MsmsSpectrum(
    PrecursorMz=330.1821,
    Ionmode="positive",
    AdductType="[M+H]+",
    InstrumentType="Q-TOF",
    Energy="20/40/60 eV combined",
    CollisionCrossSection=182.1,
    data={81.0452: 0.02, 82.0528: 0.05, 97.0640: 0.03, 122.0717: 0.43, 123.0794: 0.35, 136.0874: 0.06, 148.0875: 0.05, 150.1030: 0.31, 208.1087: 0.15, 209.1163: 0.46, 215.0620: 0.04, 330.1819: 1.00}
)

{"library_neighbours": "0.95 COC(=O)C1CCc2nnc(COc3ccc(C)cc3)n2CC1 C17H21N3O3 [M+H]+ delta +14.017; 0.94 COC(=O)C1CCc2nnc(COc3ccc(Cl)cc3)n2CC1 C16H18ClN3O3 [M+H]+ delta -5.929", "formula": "C18H23N3O3", "fragments": "208.1087 C10H14N3O2+; 150.1030 C8H12N3+; 148.0875 C8H10N3+; 136.0874 C7H10N3+; 123.0794 C8H11O+; 122.0717 C6H8N3+", "smiles": "COC(=O)C1CCc2nnc(COc3cc(C)ccc3C)n2CC1"}
